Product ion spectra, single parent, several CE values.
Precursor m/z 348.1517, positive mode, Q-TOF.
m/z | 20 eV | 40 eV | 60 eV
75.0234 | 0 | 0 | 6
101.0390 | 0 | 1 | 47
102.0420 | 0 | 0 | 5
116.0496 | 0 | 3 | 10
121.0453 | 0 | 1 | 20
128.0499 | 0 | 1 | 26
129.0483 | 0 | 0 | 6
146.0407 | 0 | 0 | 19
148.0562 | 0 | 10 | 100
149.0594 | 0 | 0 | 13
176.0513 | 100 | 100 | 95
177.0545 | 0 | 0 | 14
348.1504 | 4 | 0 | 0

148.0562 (C9H7FN+) becomes the base peak at high energy, while 176.0513 (C10H7FNO+) holds that role at low energy.
{"adduct": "[M+H]+", "fragments": "176.0513 C10H7FNO+; 148.0562 C9H7FN+; 146.0407 C9H5FN+; 128.0499 C9H6N+; 101.0390 C8H5+", "formula": "C21H18FN3O", "smiles": "Cn1cc(C(=O)N(Cc2ccc(C#N)cc2)C2CC2)c2cc(F)ccc21", "name": "N-[(4-cyanophenyl)methyl]-N-cyclopropyl-5-fluoro-1-methyl-1H-indole-3-carboxamide"}
